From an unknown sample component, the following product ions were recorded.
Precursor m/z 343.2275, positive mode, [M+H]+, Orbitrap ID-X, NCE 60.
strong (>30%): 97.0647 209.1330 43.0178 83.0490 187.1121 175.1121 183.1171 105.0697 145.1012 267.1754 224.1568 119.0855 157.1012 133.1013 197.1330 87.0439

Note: [M+H]+ assumed; M = 343.2275 - 1.0073 = 342.2202 Da.
Within 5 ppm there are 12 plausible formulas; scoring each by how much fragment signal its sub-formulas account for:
C15H30N6OS +0.1 ppm, 54%
C19H31FO4 -1.2 ppm, 53%
C22H30O3 +2.1 ppm, 100%
C12H28F2N6O3 +3.3 ppm, 55%
C17H31ClN4O +4.6 ppm, 48%
Highest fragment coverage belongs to C22H30O3, which deviates by +2.1 ppm and has RDBE 8.
Given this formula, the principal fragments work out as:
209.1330 C16H17+, loss of C6H14O3
187.1121 C13H15O+, loss of C9H16O2
97.0647 C6H9O+, loss of C16H22O2
83.0490 C5H7O+, loss of C17H24O2
43.0178 C2H3O+, loss of C20H28O2
Parts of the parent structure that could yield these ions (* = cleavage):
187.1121 *CC1C(*)C=C(C)C2=CC(=O)CCC21C
The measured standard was megestrol (C22H30O3), SMILES CC(=O)C1(O)CCC2C3C=C(C)C4=CC(=O)CCC4(C)C3CCC21C.
Into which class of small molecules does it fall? Steroids and steroid derivatives / Pregnane steroids
